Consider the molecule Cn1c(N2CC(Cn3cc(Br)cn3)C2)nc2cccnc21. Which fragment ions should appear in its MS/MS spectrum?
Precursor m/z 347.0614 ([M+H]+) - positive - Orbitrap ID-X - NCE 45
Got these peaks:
s, > 30 % at m/z 161.0820; 198.9864; 201.1133.
m, 5–30 % at m/z 119.0602; 120.0680; 347.0608.
w, ≤ 5 % at m/z 148.0742; 158.9550; 186.0900.
